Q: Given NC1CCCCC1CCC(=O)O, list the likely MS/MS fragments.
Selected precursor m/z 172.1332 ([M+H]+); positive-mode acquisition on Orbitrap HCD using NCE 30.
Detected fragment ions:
67.0539 17
91.0539 26
93.0696 21
95.0852 54
109.1009 32
119.0852 100
137.0959 53
155.1065 8
172.1331 6
